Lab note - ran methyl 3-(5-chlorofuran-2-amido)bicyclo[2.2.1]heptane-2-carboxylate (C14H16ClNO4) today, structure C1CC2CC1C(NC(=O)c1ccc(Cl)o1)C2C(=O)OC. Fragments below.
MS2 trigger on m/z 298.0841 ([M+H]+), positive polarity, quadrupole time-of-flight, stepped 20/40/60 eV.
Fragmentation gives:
strong (>30%): 93.0338 [C6H5O+] 121.0657 [C8H9O+] 266.0589 [C13H13ClNO3+]
medium (5-30%): 77.0387 [C6H5+] 93.0712 [C7H9+] 128.9738 [C5H2ClO2+]
weak (<5%): 65.0397 [C5H5+] 72.9836 [C3H2Cl+] 91.0536 [C7H7+]
Ion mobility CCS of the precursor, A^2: 165.2
